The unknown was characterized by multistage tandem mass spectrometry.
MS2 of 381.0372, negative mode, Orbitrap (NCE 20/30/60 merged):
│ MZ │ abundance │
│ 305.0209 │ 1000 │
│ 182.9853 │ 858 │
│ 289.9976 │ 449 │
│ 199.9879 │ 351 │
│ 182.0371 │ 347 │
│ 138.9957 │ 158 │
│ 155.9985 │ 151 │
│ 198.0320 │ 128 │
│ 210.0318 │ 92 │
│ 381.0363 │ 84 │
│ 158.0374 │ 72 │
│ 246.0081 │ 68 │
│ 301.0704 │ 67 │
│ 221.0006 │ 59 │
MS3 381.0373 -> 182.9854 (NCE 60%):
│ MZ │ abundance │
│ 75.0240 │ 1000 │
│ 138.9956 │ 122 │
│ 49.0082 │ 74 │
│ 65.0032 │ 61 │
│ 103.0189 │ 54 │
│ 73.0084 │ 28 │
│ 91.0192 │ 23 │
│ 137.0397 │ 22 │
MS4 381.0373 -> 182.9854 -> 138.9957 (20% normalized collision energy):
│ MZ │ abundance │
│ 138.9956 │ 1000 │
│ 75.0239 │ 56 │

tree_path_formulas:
C17H14ClO8- -(C9H10O5)-> C8H4ClO3- -(CO2)-> C7H4ClO-
{"adduct": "[M-H]-", "formula": "C17H15ClO8", "name": "3-chloro-6-hydroxy-2-(4-hydroxy-2-methoxy-6-methoxycarbonylphenoxy)-4-methylbenzoic acid", "smiles": "COC(=O)c1cc(O)cc(OC)c1Oc1c(Cl)c(C)cc(O)c1C(=O)O"}
